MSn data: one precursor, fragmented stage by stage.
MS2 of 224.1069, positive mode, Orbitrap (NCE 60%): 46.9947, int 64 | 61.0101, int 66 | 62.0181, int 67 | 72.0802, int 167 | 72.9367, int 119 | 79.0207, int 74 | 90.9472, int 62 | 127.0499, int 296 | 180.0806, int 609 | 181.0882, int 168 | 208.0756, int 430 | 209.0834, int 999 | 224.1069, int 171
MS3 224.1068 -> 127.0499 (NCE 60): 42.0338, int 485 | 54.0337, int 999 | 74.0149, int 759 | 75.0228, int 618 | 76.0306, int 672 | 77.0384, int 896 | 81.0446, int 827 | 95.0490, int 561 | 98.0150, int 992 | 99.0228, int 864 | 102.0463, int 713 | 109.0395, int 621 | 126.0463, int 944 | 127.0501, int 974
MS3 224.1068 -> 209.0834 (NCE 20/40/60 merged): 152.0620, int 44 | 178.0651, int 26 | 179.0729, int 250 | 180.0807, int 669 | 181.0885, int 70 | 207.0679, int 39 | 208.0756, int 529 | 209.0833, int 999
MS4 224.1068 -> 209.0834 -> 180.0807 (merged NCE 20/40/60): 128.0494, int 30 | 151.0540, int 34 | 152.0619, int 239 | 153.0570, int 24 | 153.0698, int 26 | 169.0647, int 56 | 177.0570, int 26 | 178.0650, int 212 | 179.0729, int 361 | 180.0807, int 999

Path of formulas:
C15H14NO+ -(CH3)-> C14H11NO+ -(CHO)-> C13H10N+
{"adduct": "[M+H-H2O]+", "formula": "C15H15NO2", "class": "Benzoic acids and derivatives", "smiles": "Cc1cccc(Nc2ccccc2C(=O)O)c1C", "name": "mefenamic acid"}
